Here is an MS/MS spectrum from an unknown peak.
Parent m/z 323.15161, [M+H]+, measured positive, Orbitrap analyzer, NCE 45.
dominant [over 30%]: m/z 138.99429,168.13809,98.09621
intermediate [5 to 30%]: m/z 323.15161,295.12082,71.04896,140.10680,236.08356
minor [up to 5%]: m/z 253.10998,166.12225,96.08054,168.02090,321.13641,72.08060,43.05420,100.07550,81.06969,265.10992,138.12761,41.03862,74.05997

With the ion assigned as [M+H]+, the free molecule has mass 323.15161 - 1.0073 = 322.1443.
20 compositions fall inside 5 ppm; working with C17H23ClN2O2 (-1.5 ppm; RDBE 7).
Explaining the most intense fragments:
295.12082 C15H20ClN2O2+, loss of ethylene (C2H4)
168.13809 C10H18NO+, loss of C7H6ClNO
138.99429 C7H4ClO+, loss of C10H20N2O
98.09621 C6H12N+, loss of C11H12ClNO2
71.04896 C4H7O+, loss of C13H17ClN2O
Structural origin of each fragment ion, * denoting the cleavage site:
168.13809 *CC1CCN(C2CCOC2)CC1
138.99429 *C(=O)c1ccccc1Cl
98.09621 *CC1CCN(*)CC1
71.04896 *C1CCOC1
Conclusion: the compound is O=C(NCC1CCN(C2CCOC2)CC1)c1ccccc1Cl, formula C17H23ClN2O2.
